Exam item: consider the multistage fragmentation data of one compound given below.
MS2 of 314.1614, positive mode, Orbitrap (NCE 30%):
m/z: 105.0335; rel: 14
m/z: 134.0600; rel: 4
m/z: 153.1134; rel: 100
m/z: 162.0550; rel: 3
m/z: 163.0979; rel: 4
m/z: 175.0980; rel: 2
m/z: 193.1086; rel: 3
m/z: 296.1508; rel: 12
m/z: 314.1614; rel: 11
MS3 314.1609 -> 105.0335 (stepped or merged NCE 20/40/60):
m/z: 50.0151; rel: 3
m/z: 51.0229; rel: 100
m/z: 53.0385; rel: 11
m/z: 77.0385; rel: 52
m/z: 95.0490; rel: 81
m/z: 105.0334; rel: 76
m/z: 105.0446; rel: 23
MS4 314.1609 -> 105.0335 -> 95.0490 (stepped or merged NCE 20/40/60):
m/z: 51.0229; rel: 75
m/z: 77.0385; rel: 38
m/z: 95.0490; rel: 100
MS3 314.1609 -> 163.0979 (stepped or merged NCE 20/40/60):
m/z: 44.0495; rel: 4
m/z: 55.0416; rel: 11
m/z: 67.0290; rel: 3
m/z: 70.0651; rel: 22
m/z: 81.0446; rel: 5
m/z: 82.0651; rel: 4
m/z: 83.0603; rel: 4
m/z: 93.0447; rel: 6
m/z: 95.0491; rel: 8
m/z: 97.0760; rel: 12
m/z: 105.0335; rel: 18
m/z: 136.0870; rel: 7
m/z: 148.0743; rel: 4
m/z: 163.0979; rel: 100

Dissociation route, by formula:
C16H20N5O2+ -(C9H15N5O)-> C7H5O+
C16H20N5O2+ -(C8H9NO2)-> C8H11N4+
- How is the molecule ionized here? [M+H]+
- Molecular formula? C16H19N5O2
- Structural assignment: CN(C)c1ccnc(CNC(=O)CNC(=O)c2ccccc2)n1
